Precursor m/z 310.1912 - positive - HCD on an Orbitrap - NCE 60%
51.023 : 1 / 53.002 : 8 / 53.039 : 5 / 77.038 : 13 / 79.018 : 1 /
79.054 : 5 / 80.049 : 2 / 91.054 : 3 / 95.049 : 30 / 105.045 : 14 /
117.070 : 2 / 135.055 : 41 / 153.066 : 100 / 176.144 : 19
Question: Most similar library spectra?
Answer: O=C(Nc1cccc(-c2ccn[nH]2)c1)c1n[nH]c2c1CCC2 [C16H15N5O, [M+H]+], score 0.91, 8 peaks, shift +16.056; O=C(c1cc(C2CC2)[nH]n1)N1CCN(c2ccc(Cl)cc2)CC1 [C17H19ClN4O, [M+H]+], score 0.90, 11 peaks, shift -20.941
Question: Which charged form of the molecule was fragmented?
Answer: [M+H]+
Question: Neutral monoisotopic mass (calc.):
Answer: 309.1841
Question: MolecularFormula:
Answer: C19H23N3O
Question: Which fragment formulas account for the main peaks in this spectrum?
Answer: 176.144 C12H18N+; 135.055 C7H7N2O+; 95.049 C6H7O+
Question: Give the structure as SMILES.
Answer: O=C(c1cc(C2CC2)[nH]n1)N1CCC(Cc2ccccc2)CC1
Question: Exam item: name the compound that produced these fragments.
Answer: 4-BENZYL-1-(3-CYCLOPROPYL-1H-PYRAZOLE-5-CARBONYL)PIPERIDINE
